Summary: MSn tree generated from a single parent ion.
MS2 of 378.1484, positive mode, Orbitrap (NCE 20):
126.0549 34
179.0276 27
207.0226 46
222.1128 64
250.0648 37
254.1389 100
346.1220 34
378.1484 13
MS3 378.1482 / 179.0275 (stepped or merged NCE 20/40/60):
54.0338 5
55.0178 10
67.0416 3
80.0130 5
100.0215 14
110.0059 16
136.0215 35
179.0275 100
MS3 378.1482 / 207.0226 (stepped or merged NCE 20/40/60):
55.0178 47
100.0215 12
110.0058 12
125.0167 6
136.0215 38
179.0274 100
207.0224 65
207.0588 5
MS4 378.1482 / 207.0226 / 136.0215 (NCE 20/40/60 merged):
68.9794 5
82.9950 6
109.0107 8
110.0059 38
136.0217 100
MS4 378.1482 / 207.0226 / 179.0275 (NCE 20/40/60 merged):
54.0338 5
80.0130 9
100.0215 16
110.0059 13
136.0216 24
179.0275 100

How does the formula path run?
C18H24N3O4S+, minus C10H17NO3 gives C8H7N2OS+
C18H24N3O4S+, minus C9H17NO2 gives C9H7N2O2S+, minus CO gives C8H7N2OS+
Which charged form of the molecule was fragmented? [M+H]+
What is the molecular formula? C18H23N3O4S
SMILES: COC1CCC2OCCN(C(=O)CCc3nc(-c4cccs4)no3)C2C1
